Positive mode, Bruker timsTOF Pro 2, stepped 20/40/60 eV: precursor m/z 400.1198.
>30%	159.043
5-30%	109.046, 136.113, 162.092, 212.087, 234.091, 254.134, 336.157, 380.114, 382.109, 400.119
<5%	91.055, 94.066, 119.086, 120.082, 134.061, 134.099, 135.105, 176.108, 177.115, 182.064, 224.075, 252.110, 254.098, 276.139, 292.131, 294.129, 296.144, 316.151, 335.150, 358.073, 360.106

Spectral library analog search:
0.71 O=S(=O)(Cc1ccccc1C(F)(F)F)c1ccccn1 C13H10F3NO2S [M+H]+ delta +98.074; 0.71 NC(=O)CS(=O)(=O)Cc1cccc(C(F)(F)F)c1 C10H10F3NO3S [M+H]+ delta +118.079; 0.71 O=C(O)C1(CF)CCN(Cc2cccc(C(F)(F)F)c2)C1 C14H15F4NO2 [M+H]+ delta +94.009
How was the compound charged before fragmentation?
[M+H]+
Candidate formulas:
C9H25Cl2FN7O3P (+1.9 ppm), C19H20F3NO3S (+2.3 ppm), C13H22F5NO5S (-3.4 ppm), C19H15F2N5O3 (-4.4 ppm); 155 CHNOPSFCl formulas within 10 ppm
Deduce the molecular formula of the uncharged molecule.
C19H20F3NO3S
What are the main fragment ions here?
382.109 C19H19F3NO2S+; 380.114 C19H20F2NO3S+; 360.106 C19H19FNO3S+; 177.115 C11H15NO+; 159.043 C8H6F3+
What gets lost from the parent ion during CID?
H2O (water) to 382.109; FH (hydrogen fluoride) to 380.114
Top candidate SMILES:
CC(C)c1cccc(NC(=O)CS(=O)(=O)Cc2ccccc2C(F)(F)F)c1
